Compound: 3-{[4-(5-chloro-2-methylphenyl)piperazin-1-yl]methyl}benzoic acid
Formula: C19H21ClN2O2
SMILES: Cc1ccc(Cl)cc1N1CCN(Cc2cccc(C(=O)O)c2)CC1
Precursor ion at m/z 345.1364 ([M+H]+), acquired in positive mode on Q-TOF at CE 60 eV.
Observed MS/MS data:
strong (>30%): 168.0577 135.0446
medium (5-30%): 153.0343 152.0265 118.0656 107.0498 79.0549 77.0394
